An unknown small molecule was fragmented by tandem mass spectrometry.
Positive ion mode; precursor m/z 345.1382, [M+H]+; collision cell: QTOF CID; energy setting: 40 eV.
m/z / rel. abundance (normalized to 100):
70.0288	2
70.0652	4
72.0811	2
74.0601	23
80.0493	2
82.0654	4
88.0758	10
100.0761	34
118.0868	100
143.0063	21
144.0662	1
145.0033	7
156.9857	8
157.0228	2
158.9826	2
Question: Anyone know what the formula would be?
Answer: C16H22ClFN2O3
Question: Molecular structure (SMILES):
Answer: C(=O)(NCC(C)(C)c1ccc(F)cc1Cl)N1CCOC(CO)C1
